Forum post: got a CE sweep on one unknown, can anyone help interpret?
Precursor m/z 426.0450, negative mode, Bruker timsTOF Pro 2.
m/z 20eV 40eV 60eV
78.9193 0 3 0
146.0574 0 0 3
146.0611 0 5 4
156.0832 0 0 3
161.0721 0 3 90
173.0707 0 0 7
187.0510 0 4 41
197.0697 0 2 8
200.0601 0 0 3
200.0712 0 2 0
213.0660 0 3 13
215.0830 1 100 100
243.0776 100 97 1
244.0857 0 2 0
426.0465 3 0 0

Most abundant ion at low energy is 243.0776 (C13H11N2O3-); at high energy it is 215.0830 (C12H11N2O2-).
1. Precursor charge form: [M-H]-
2. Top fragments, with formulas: 243.0776 C13H11N2O3-, 215.0830 C12H11N2O2-, 213.0660 C12H9N2O2-, 187.0510 C10H7N2O2-, 161.0721 C9H9N2O-
3. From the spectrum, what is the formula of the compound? C20H18BrN3O3
4. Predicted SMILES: O=C1CCc2cc(NC(=O)C3CC(=O)N(c4ccccc4Br)C3)ccc2N1
